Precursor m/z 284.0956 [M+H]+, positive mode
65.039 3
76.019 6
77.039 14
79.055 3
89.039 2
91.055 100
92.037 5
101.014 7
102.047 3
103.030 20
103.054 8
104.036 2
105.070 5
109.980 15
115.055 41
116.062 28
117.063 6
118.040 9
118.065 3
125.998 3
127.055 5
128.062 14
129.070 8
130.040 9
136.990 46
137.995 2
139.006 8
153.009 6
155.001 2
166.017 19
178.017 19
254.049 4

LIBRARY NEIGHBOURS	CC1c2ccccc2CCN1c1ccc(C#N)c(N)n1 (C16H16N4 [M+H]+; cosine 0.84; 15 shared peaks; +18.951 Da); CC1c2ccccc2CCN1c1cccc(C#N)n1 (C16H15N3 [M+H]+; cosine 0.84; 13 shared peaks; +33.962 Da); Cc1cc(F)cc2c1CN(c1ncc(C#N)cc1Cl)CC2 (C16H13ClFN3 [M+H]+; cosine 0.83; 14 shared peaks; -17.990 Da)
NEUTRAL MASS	283.0876
CANDIDATE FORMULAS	C16H14ClN3 (+2.5 ppm), C14H13N5S (-3.0 ppm), C6H12ClF2N9 (+3.9 ppm), C10H16ClF2N3O2 (-5.6 ppm), C13H18ClN3S (-9.4 ppm); 26 CHNOPSFCl formulas within 10 ppm
FORMULA	C16H14ClN3
PRECURSOR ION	C16H15ClN3+
FRAGMENTS	136.990 C6H2ClN2+, 115.055 C9H7+, 91.055 C7H7+
DIAGNOSTIC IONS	91.055 = benzyl/tropylium; 77.039 = phenyl
SMILES	CC1c2ccccc2CCN1c1ncc(C#N)cc1Cl
NAME	5-chloro-6-(1-methyl-1,2,3,4-tetrahydroisoquinolin-2-yl)pyridine-3-carbonitrile
INSTRUMENT	Bruker timsTOF Pro 2
COLLISION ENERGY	60 eV
CCS	165.9
